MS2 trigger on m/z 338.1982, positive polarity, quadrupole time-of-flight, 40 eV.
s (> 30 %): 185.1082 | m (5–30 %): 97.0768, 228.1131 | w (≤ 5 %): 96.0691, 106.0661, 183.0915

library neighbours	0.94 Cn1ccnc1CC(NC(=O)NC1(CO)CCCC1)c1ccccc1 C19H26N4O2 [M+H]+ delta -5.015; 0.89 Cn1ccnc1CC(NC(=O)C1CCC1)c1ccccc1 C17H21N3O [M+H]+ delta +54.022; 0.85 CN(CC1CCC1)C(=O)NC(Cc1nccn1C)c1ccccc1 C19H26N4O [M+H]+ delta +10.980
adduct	[M+H]+
formula	C19H23N5O
fragments	228.1131 C13H14N3O+; 185.1082 C12H13N2+; 97.0768 C5H9N2+
groups	urea; benzene ring; imidazole
smiles	Cn1ccnc1CC(NC(=O)NCCn1cccc1)c1ccccc1
